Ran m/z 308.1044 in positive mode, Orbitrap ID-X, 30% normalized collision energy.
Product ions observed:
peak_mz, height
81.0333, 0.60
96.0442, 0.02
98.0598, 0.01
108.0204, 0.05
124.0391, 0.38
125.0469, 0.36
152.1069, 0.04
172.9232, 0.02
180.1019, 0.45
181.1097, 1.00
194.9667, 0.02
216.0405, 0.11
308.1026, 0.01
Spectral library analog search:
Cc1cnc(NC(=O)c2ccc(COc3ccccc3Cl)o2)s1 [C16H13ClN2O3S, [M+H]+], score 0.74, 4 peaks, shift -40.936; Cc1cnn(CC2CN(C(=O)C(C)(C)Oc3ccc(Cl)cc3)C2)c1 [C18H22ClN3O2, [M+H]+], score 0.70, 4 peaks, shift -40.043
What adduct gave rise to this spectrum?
[M+H]+
Elemental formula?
C16H18ClNO3
Exercise: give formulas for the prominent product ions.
181.1097 C10H15NO2+, 180.1019 C10H14NO2+, 152.1069 C9H14NO+, 125.0469 C6H7NO2+, 124.0391 C6H6NO2+, 81.0333 C5H5O+
Canonical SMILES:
CCC(C)NC(=O)c1ccc(COc2ccc(Cl)cc2)o1
